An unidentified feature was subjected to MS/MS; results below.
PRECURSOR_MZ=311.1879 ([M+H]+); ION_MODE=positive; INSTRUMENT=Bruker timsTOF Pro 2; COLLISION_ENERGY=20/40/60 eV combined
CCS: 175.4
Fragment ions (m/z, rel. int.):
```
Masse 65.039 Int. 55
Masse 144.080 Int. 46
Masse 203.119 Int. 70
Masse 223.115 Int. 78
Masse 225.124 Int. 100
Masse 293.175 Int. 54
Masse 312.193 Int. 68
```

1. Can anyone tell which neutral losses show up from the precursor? H2O (water) to 293.175
2. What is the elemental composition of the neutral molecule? C18H22N4O
3. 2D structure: Cc1cccc(NCC2CCCN2C(=O)c2cccc(C)n2)n1
